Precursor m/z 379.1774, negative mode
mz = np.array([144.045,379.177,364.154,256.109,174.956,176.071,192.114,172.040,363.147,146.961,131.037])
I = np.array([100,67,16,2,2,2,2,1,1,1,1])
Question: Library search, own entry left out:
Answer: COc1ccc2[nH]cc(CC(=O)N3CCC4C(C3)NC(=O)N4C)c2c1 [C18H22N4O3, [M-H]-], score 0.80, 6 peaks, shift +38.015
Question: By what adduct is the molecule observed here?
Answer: [M-H]-
Question: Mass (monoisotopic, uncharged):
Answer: 380.1848
Question: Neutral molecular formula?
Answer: C21H24N4O3
Question: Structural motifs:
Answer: amide; methoxy; benzene ring; indole; piperazine
Question: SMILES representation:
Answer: COc1ccc2[nH]cc(CC(=O)N3CCN(C(=O)c4cccn4C)CC3)c2c1
Question: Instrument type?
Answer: Orbitrap ID-X
Question: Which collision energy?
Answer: NCE 20/45/60 merged
